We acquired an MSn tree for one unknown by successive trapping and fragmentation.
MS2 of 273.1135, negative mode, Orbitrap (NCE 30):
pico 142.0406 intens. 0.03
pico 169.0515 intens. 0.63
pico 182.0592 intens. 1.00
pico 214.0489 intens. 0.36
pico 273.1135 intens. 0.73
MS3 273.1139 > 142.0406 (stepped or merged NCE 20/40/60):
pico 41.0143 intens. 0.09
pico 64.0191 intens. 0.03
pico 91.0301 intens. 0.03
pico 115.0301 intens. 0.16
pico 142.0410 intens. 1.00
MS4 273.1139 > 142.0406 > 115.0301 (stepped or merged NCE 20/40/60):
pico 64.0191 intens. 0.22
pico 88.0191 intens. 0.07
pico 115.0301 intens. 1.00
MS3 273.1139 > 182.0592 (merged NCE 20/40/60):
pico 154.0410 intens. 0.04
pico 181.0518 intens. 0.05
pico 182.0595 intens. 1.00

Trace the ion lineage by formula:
C17H13N4- -(C9H9N)-> C8H4N3- -(CHN)-> C7H3N2-
C17H13N4- -(C7H7)-> C10H6N4-
adduct: [M-H]-
formula: C17H14N4
name: Senexin A
smiles: N#Cc1ccc2ncnc(NCCc3ccccc3)c2c1
